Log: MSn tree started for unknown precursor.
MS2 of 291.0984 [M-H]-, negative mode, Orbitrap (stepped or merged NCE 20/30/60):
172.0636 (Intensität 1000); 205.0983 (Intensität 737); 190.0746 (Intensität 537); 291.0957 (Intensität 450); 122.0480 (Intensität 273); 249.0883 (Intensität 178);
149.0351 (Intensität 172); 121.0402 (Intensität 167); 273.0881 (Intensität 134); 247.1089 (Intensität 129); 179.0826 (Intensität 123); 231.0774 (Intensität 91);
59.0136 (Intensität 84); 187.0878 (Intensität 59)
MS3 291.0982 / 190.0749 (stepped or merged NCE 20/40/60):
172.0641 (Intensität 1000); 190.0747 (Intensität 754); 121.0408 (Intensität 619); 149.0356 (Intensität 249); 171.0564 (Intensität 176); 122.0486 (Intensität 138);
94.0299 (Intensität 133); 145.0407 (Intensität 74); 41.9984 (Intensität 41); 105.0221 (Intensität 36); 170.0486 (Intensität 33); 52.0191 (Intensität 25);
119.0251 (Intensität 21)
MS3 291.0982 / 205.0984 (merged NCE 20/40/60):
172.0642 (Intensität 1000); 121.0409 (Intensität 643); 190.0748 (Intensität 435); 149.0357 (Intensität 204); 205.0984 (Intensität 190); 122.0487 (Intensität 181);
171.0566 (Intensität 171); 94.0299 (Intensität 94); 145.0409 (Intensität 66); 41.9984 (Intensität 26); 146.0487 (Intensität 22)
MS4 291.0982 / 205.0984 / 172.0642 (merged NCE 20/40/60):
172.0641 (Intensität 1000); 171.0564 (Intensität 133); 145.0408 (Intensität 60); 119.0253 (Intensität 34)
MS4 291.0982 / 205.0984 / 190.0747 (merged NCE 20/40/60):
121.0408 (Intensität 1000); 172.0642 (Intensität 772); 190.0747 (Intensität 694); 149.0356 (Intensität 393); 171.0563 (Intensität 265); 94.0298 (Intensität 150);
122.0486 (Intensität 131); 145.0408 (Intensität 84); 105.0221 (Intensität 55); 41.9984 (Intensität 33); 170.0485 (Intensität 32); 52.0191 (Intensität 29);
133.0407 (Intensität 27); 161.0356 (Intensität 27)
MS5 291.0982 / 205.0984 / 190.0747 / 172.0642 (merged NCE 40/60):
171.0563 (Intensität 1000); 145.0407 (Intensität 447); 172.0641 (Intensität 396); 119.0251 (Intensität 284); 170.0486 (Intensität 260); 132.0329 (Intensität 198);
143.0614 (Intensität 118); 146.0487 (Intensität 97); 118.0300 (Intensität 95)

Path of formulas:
C14H15N2O5-, minus C4H5O3 gives C10H10N2O2-
C14H15N2O5-, minus C3H2O3 gives C11H13N2O2-, minus CH5O gives C10H8N2O-
C14H15N2O5-, minus C3H2O3 gives C11H13N2O2-, minus CH3 gives C10H10N2O2-, minus H2O gives C10H8N2O-
- Which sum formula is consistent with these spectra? C14H16N2O5
- Structure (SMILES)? COc1ccc(NC(C)=O)c(NC(=O)C2CC2C(=O)O)c1
